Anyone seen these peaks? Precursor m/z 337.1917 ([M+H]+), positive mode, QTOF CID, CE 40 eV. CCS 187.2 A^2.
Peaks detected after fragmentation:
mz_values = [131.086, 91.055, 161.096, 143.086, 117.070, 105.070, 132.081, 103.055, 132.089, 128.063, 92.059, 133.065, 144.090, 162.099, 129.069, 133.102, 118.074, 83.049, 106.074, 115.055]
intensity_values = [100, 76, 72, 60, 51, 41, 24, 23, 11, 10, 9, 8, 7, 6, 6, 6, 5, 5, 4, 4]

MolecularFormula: C21H24N2O2. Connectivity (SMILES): NC1c2ccccc2CC1NC(=O)C1(c2ccccc2)CCOCC1.
